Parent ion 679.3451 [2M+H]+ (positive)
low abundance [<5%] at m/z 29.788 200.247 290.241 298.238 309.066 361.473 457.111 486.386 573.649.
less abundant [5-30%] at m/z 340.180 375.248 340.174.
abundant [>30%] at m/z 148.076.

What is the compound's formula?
C18H21N5O2
Annotate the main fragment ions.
148.076 C9H10NO+
Groups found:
amide; secondary amine; benzene ring; piperazine
Write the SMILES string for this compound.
O=C(C1NCCOc2ccccc21)N1CCN(c2cnccn2)CC1
Which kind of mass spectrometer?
Bruker timsTOF Pro 2
Collision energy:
40 eV
Collision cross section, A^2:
256.1
